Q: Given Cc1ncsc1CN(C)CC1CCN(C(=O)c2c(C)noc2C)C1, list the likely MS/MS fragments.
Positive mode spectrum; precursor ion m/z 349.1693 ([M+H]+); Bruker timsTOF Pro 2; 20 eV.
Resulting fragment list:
112.022 100 C5H6NS+
238.156 63 C12H20N3O2+
349.169 30 C17H25N4O2S+
114.018 5
